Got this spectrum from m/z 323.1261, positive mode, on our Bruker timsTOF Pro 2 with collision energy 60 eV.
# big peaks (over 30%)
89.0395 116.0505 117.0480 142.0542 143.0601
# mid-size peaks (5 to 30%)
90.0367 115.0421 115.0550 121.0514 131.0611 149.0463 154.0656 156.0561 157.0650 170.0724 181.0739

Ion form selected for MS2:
[M+H]+
Formulas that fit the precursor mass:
C10H20Cl2N8 (+0.1 ppm), C16H14N6O2 (+3.1 ppm), C16H22N2OS2 (+4.6 ppm), C13H20F2N2O3S (+7.9 ppm); 62 CHNOPSFCl formulas within 10 ppm
Determine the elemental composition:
C16H14N6O2
Write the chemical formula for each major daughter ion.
143.0601 C9H7N2+; 142.0542 C9H6N2+; 121.0514 C5H5N4+
Please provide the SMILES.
c1(-n2cccn2)ccc(Oc2cc(COC)nc3ncnn23)cc1
